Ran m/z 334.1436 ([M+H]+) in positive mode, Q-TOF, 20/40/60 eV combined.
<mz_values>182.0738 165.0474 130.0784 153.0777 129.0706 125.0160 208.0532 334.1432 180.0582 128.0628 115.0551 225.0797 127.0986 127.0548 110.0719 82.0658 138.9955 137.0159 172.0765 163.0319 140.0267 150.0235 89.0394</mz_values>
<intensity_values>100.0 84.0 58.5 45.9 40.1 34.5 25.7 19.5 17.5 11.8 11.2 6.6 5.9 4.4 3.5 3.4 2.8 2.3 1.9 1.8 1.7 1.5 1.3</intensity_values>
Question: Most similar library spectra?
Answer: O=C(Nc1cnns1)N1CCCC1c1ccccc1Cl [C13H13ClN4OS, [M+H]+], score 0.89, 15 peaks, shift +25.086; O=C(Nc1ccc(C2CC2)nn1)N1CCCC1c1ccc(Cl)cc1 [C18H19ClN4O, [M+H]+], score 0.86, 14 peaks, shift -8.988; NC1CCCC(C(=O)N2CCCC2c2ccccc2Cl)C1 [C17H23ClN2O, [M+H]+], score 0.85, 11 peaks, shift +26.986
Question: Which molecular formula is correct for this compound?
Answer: C16H20ClN5O
Question: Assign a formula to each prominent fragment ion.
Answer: 208.0532 C11H11ClNO+; 182.0738 C10H13ClN+; 180.0582 C10H11ClN+; 165.0474 C10H10Cl+; 153.0777 C6H9N4O+; 130.0784 C10H10+; 129.0706 C10H9+; 125.0160 C7H6Cl+
Question: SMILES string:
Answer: CCn1cc(CNC(=O)N2CCCC2c2ccccc2Cl)nn1
